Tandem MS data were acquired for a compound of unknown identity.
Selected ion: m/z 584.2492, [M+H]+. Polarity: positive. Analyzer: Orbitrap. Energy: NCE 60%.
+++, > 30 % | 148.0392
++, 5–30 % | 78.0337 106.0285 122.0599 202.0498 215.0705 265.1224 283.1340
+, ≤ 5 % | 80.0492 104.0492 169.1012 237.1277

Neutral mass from [M+H]+: 584.2492 - 1.0073 = 583.2419 Da.
At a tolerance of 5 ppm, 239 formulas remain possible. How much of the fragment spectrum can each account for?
C26H34N9O5P -0.2 ppm, 100%
C27H33F4N5O5 +0.2 ppm, 100%
C31H37NO10 +0.3 ppm, 97%
C27H34ClN9O4 -0.5 ppm, 100%
Equal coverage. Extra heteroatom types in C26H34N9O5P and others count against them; C31H37NO10 stands (+0.3 ppm, RDBE 14).
Product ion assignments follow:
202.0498 C11H8NO3+, loss of C20H30O7
80.0492 C5H6N+, loss of C26H32O10
78.0337 C5H4N+, loss of C26H34O10
Top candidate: Pyripyropene A, C31H37NO10, SMILES CC(=O)OCC1(C)C(OC(C)=O)CCC2(C)C1CC(OC(C)=O)C1(C)Oc3cc(-c4cccnc4)oc(=O)c3C(O)C21
Compound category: Hydroxysteroids
What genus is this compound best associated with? Aspergillus
